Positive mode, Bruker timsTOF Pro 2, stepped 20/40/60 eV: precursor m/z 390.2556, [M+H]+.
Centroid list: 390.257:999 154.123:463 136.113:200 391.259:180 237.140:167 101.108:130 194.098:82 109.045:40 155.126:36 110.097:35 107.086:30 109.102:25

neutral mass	389.2479
precursor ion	C22H33FN3O2+
fragments	237.140 C13H18FN2O+, 154.123 C9H16NO+, 136.113 C9H14N+
diagnostic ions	109.045 = fluorobenzyl
formula	C22H32FN3O2
rdbe	8
groups	amide, secondary amine, benzene ring, piperidine, aryl fluoride
smiles	CC(CC(=O)N1CCCN(C(=O)Cc2cccc(F)c2)CC1)C1CCNCC1
